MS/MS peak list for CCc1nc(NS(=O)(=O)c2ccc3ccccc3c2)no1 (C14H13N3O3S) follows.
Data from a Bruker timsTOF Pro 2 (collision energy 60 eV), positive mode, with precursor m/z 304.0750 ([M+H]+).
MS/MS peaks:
idx	mass	Rel. Int.
1	77.039	7
2	101.039	4
3	115.055	17
4	126.047	9
5	127.055	100
6	130.065	3
7	140.050	3
8	155.060	3
